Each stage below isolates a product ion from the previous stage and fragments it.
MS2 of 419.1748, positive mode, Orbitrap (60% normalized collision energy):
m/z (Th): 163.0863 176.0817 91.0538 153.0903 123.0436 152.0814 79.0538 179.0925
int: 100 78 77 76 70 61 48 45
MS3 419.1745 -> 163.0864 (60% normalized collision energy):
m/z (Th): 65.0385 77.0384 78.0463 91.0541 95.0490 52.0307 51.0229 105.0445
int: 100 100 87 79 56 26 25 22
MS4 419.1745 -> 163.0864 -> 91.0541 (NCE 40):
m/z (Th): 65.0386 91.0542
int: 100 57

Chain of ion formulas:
C20H27N4O4S+ -(C11H16N2O3S)-> C9H11N2O+ -(C2H4N2O)-> C7H7+
{"adduct": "[M+H]+", "formula": "C20H26N4O4S", "smiles": "CCOc1ccc(S(=O)(=O)N2CC3CN(c4nccc(OC)n4)CC3C2)cc1C"}
